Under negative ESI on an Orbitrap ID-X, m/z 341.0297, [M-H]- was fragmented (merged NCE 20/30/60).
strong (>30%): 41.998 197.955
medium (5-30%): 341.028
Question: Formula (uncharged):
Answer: C17H15BrN2O
Question: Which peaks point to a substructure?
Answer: 41.998 = cyanate
Question: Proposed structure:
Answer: Cc1cc2cc(CNC(=O)c3ccc(Br)cc3)ccc2[nH]1
